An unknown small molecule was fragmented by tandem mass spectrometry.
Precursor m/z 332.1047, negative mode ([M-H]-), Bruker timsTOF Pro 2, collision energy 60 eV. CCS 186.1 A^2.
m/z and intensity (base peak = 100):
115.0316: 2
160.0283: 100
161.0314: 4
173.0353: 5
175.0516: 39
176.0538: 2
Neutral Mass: 333.1113
Precursor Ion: C19H14N3O3-
Fragments: 175.0516 C9H7N2O2-; 173.0353 C9H5N2O2-; 160.0283 C8H4N2O2-
Formula: C19H15N3O3
Rdbe: 14
Groups: amide, imide, benzene ring, indole
Smiles: c1ccc2[nH]cc(CC(=O)Nc3ccc4c(c3)C(=O)N(C)C4=O)c2c1
